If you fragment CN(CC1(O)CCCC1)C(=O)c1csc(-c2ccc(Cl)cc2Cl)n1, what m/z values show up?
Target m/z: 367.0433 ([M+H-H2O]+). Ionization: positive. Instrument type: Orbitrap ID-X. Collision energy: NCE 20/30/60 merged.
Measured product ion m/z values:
53.039|3% = C4H5+; 56.979|20%; 79.054|15% = C6H7+; 81.070|29% = C6H9+; 84.974|3%; 183.972|25%; 192.975|5% = C9H4ClNS+; 227.944|35% = C9H4Cl2NS+; 268.970|15% = C11H7Cl2N2S+; 286.981|100% = C11H9Cl2N2OS+; 367.043|17% = C17H17Cl2N2OS+
